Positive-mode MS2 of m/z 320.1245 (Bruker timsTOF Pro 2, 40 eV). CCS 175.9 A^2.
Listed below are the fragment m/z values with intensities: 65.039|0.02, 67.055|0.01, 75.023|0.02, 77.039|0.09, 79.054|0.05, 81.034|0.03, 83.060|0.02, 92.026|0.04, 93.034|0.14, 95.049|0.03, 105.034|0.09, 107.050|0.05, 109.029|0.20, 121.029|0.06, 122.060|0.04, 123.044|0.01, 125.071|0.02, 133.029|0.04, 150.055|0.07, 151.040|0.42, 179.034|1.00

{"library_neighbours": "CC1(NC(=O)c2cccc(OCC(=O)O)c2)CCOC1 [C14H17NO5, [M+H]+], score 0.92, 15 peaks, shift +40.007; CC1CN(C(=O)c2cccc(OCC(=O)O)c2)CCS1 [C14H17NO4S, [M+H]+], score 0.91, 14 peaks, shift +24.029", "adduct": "[M+H]+", "candidate_formulas": "C15H17N3O5 (+1.3 ppm), C14H22ClNO5 (-4.5 ppm), C9H18N7O4P (+4.5 ppm), C8H22FN5O3S2 (+7.6 ppm), C15H18ClN5O (-8.7 ppm); 49 CHNOPSFCl formulas within 10 ppm", "formula": "C15H17N3O5", "precursor_ion": "C15H18N3O5+", "fragments": "179.034 C9H7O4+; 151.040 C8H7O3+; 105.034 C7H5O+; 93.034 C6H5O+; 77.039 C6H5+", "smiles": "Cc1nc(C(C)(C)NC(=O)c2cccc(OCC(=O)O)c2)no1"}
